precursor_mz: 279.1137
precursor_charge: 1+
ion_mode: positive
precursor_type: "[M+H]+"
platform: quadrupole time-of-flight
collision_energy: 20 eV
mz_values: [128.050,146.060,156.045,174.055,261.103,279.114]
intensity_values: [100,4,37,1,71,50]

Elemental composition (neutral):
C17H14N2O2
Structure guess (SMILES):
c1(C)ccc(NC(=O)c2nccc3ccccc23)cc1O
Name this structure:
N-(3-hydroxy-4-methylphenyl)isoquinoline-1-carboxamide
